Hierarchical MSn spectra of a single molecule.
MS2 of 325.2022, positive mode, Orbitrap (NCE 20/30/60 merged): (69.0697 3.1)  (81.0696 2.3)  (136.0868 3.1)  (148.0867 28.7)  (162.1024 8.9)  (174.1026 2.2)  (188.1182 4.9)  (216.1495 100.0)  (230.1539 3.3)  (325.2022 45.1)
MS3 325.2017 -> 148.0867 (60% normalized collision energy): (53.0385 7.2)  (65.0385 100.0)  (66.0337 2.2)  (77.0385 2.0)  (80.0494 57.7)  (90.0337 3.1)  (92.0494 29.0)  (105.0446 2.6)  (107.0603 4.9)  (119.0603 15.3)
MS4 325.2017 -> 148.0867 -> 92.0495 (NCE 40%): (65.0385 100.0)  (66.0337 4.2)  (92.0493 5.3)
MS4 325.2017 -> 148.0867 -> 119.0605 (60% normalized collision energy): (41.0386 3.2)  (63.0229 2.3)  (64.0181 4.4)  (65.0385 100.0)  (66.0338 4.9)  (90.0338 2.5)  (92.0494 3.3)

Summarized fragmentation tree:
C19H25N4O+ -(C11H15NO)-> C8H10N3+ -(C2H4N2)-> C6H6N+
C19H25N4O+ -(C11H15NO)-> C8H10N3+ -(CH3N)-> C7H7N2+
Precursor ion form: [M+H]+
Suggest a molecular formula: C19H24N4O
Structural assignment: Cc1cccnc1OCC1CCN(c2ncnc3c2CCC3)CC1
